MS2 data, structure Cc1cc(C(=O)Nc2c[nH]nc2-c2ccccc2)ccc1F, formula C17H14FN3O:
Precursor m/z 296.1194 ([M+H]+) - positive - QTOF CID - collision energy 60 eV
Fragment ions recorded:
- dominant (over 30%): 83.030,109.046
- intermediate (5 to 30%): 137.040
- minor (up to 5%): 89.040,137.052
CCS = 176.4
